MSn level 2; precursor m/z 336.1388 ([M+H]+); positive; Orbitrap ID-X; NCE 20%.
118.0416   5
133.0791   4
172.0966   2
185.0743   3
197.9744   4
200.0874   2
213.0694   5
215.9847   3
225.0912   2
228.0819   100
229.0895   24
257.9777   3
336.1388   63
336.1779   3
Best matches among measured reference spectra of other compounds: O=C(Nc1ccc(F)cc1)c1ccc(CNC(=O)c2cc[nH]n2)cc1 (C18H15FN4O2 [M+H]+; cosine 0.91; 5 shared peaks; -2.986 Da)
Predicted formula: C21H18FNO2
Q: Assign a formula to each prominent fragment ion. 229.0895 C14H12FNO+, 228.0819 C14H11FNO+, 118.0416 C8H6O+
Can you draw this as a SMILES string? Cc1cccc(OCc2ccc(C(=O)Nc3ccc(F)cc3)cc2)c1
